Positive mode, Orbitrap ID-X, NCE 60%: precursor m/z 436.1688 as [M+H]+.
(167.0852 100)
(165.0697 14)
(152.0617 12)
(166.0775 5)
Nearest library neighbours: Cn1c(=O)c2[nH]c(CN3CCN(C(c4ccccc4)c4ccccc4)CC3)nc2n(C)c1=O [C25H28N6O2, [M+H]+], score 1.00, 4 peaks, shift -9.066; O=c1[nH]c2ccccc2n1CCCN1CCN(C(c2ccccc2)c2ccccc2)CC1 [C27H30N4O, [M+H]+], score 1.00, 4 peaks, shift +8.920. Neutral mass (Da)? 435.1617. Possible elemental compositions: C24H25N3O3S (-0.3 ppm), C17H31ClN5O2PS (-2.2 ppm), C17H36ClFNO2PS2 (+4.0 ppm); 91 CHNOPSFCl formulas within 5 ppm. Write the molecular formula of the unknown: C24H25N3O3S. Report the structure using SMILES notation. Cc1ccc(N2CCCS2(=O)=O)cc1NC(=O)NC(c1ccccc1)c1ccccc1.
